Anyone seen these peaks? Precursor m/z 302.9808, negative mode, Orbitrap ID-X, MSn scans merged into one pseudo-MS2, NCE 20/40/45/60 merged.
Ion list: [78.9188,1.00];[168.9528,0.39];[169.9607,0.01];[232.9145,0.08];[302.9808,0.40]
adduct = [M-H]-
formula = C10H13BrN2O2S
fragments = 232.9145 C6H4BrNO2S-; 168.9528 C6H4BrN-; 78.9188 Br-
smiles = O=S(=O)(Nc1ccc(Br)cc1)N1CCCC1
